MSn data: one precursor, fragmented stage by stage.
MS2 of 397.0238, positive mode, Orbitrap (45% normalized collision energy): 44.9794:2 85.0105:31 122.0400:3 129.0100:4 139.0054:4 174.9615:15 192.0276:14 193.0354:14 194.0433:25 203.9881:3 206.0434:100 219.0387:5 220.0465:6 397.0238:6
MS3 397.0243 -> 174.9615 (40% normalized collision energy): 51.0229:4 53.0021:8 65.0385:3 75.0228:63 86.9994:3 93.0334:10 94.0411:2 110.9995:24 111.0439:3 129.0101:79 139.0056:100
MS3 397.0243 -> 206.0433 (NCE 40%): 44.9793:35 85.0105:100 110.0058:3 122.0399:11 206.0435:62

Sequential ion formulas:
C17H15ClFN2O2S2+ -(C11H11FN2S)-> C6H4ClO2S+
C17H15ClFN2O2S2+ -(C6H6ClNO2S)-> C11H9FNS+
Give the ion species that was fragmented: [M+H]+
Formula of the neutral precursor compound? C17H14ClFN2O2S2
Give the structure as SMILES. O=S(=O)(NCCc1csc(-c2ccc(F)cc2)n1)c1cccc(Cl)c1
